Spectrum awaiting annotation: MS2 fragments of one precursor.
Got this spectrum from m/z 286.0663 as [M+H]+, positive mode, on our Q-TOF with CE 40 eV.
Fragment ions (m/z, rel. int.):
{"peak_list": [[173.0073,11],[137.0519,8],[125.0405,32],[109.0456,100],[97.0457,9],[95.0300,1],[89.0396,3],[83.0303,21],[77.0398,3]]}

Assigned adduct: [M+H]+. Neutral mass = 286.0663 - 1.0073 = 285.0590 Da.
Formula: C11H12FN3O3S, +2.4 ppm, RDBE 7 (one of 40 candidates at 10 ppm).
Product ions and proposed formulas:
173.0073 C7H6FO2S+, loss of C4H7N3O
109.0456 C7H6F+, loss of C4H7N3O3S; fluorobenzyl
97.0457 C6H6F+, loss of C5H7N3O3S
Q: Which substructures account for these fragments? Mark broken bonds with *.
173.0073 *S(=O)(=O)c1ccc(C)cc1F
109.0456 *c1ccc(C)cc1F
97.0457 *c1ccc(*)c(F)c1
Our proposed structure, CCc1nnc(NS(=O)(=O)c2ccc(C)cc2F)o1, matches the formula C11H12FN3O3S.
